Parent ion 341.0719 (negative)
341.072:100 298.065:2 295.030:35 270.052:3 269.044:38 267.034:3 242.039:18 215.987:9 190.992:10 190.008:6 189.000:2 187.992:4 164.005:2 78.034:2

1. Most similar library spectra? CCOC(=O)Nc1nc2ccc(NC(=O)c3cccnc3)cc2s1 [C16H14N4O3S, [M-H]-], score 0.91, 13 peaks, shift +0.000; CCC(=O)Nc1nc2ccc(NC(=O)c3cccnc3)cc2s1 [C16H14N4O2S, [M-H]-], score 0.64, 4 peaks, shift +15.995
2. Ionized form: [M-H]-
3. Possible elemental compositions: C17H20Cl2O3 (+0.7 ppm), C16H14N4O3S (+1.5 ppm), C12H14N4O8 (-5.8 ppm); 105 CHNOPSFCl formulas within 10 ppm
4. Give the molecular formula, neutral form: C16H14N4O3S
5. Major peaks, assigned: 295.030 C14H7N4O2S-, 215.987 C9H2N3O2S-, 190.992 C8H3N2O2S-, 190.008 C8H4N3OS-, 187.992 C8H2N3OS-
6. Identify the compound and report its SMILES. CCOC(=O)Nc1nc2ccc(NC(=O)c3ccncc3)cc2s1
7. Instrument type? Bruker timsTOF Pro 2
8. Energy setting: stepped 20/40/60 eV
9. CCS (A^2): 185.6
